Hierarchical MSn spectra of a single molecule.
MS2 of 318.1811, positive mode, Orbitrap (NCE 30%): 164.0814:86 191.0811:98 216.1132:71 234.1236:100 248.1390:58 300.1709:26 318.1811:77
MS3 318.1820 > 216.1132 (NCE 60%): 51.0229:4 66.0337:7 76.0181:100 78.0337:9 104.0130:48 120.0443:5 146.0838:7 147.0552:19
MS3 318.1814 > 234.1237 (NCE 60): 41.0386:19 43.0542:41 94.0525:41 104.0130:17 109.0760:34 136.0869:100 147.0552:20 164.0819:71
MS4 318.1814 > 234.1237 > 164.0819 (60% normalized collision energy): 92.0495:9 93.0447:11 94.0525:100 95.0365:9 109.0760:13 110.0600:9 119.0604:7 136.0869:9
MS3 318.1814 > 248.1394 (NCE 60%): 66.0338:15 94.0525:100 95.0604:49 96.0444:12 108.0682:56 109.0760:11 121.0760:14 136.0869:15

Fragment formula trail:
C17H24N3O3+ -(C5H10O2)-> C12H14N3O+
C17H24N3O3+ -(C5H8O)-> C12H16N3O2+ -(C4H6O)-> C8H10N3O+
C17H24N3O3+ -(C4H6O)-> C13H18N3O2+
Question: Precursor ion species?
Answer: [M+H]+
Question: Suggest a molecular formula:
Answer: C17H23N3O3
Question: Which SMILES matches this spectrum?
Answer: CC(C)C(=O)Nc1cc(C(=O)N2CCOCC2C2CC2)ccn1
